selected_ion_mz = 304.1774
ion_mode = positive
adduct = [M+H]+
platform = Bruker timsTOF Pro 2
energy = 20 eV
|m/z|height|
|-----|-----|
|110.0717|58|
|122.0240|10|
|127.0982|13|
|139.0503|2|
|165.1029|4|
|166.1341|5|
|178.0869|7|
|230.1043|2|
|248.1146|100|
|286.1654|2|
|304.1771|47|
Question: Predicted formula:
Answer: C15H21N5O2
Question: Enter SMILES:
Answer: CC(C)COc1ncccc1C(=O)NCCc1nncn1C
